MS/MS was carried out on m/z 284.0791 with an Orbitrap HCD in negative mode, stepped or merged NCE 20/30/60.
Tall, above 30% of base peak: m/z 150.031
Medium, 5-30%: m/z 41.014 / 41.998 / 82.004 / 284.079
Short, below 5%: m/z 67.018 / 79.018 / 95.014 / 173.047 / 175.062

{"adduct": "[M-H]-", "formula": "C13H11N5O3", "precursor_ion": "C13H10N5O3-", "fragments": "150.031 C6H4N3O2-, 82.004 C2N3O-, 41.998 CNO-, 41.014 CHN2-", "smiles": "O=C(NCc1ccccn1)Nc1nnc(-c2ccco2)o1"}
